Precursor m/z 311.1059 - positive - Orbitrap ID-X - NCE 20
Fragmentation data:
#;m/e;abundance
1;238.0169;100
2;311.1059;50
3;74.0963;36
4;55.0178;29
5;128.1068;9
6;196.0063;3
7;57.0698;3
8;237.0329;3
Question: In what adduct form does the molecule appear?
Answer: [M+H]+
Question: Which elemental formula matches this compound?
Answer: C14H18N2O4S
Question: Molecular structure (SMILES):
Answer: CC(C)CNC(=O)CCN1C(=O)c2ccccc2S1(=O)=O
